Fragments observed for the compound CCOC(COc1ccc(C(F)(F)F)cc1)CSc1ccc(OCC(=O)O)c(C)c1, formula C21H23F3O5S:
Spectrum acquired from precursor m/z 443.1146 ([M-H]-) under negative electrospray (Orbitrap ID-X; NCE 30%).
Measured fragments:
{"ions": [[385.107,100.0,"C19H20F3O3S-"],[138.014,91.5,"C7H6OS-"],[161.022,78.2,"C7H4F3O-"],[152.030,2.0,"C8H8OS-"]]}
